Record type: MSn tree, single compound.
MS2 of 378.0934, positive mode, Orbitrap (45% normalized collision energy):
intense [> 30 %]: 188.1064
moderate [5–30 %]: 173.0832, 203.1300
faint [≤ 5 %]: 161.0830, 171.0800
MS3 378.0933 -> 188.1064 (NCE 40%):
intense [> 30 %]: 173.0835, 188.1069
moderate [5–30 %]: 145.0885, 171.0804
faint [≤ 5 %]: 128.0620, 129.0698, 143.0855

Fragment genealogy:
C19H21ClNO3S+ -(C7H7ClO2S)-> C12H14NO+
Q: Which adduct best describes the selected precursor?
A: [M+H]+
Q: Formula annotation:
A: C19H20ClNO3S
Q: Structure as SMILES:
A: COc1cccc2c1N(S(=O)(=O)c1ccc(Cl)cc1)C(C)(C)C=C2C
